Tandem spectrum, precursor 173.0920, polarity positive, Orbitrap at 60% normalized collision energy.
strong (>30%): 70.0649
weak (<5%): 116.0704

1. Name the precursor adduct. [M+H]+
2. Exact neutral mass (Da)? 172.0848
3. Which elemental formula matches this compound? C7H12N2O3
4. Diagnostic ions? 70.0649 = pyrrolinium (proline/pyrrolidine immonium)
5. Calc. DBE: 3
6. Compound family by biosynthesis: Amino acids and Peptides; Small peptides
7. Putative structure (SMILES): NCC(=O)N1CCCC1C(=O)O
8. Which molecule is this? Glycyl-L-proline
9. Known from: Homo sapiens
